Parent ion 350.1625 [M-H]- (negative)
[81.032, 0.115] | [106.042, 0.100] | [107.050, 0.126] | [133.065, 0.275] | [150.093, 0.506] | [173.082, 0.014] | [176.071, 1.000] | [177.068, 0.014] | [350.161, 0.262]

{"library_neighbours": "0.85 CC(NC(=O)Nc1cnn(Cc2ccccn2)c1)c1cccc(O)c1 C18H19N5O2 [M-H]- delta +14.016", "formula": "C19H21N5O2", "smiles": "CC(Cc1cccc(O)c1)NC(=O)Nc1ccn(Cc2ccccn2)n1", "instrument": "Bruker timsTOF Pro 2", "collision_energy": "20/40/60 eV combined", "ccs": "183.0"}
